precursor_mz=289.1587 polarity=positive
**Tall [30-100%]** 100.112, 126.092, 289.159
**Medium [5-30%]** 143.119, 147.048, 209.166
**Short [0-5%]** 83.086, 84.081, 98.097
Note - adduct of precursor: [M+H]+. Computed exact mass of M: 288.1508. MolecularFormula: C13H24N2O3S. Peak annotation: 143.119 C7H15N2O+; 126.092 C7H12NO+; 100.112 C6H14N+. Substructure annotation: sulfone; urea; pyrrolidine. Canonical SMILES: O=C(NCC1(CS(C)(=O)=O)CC1)N1CCC(CC)C1. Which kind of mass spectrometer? Bruker timsTOF Pro 2. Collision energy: 20 eV. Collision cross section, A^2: 167.4.
